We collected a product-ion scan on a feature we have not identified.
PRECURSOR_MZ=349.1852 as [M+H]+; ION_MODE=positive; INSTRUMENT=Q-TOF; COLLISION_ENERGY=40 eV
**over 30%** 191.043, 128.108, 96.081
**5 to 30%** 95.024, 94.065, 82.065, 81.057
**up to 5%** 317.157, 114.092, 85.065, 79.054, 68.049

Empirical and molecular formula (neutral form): C15H23F3N4O2. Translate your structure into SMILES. COC1CC(CN(C)C(=O)c2cnn(CCC(F)(F)F)c2)N(C)C1.
